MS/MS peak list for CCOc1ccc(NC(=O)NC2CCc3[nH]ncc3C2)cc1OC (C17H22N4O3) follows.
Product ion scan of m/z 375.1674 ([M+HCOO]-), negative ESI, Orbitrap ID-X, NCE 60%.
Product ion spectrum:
44.9980 (100)
122.0250 (16)
137.0485 (8) <C7H7NO2->
41.9983 (8) <CNO->
